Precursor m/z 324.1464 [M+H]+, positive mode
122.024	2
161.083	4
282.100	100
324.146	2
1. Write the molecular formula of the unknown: C17H17N5O2
2. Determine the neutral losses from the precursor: C3H6 (propene) to 282.100
3. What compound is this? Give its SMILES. CC(C)Oc1ccc(C(=O)Nc2cccc(-c3nnc[nH]3)c2)cn1
4. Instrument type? Bruker timsTOF Pro 2
5. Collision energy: 20 eV
6. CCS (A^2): 192.2
